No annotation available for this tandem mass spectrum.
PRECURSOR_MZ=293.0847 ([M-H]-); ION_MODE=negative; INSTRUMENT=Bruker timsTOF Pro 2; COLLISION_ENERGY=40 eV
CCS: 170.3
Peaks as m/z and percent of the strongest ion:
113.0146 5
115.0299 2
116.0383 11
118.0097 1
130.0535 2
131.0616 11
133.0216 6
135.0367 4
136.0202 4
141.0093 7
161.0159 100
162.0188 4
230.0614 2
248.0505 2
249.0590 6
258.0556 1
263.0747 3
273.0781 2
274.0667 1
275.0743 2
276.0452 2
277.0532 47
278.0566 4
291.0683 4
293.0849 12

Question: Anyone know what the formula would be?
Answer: C16H11FN4O
Question: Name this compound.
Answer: N-(3-cyano-4-fluorophenyl)-1-methyl-1H-1,3-benzodiazole-5-carboxamide
Question: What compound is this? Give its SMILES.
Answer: Cn1cnc2cc(C(=O)Nc3ccc(F)c(C#N)c3)ccc21
